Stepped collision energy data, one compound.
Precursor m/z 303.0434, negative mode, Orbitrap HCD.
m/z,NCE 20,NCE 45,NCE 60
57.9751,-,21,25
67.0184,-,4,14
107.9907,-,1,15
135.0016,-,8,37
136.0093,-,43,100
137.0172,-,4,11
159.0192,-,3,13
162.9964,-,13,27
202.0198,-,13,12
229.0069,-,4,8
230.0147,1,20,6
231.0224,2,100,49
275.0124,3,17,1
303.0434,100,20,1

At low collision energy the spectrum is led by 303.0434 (C14H11N2O4S-); at high energy, 136.0093 (C6H4N2S-) takes over.
1. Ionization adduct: [M-H]-
2. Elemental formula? C14H12N2O4S
3. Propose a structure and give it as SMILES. CCOC(=O)c1sc(NC(=O)c2ccco2)c(C#N)c1C
